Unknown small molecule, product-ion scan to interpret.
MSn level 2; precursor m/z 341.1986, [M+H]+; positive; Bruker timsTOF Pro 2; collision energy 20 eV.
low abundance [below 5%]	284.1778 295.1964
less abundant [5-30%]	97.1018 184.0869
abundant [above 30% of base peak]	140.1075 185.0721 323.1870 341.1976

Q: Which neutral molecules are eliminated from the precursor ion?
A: H2O (water) to 323.1870
Q: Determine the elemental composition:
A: C19H24N4O2
Q: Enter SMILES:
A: CCC1(CC)CNC(=O)C1NC(=O)c1cc(C)n(-c2ccccc2)n1
